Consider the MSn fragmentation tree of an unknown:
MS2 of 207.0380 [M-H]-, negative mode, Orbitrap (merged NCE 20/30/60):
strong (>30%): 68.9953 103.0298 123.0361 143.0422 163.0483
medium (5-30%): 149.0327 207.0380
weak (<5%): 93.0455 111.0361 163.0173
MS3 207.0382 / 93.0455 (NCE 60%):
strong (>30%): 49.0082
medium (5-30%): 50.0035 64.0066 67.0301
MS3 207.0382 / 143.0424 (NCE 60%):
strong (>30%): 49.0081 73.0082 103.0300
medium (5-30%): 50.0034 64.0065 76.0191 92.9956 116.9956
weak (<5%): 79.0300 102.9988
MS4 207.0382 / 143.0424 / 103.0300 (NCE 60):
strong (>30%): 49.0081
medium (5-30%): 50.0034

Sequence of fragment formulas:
C7H6F3N2O2-, minus C2HF3O2 gives C5H5N2-
C7H6F3N2O2-, minus CHFO2 gives C6H5F2N2-, minus F2H2 gives C6H3N2-
Which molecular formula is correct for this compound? C7H7F3N2O2. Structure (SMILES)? c1(C)cn(CC(=O)O)nc1C(F)(F)F.
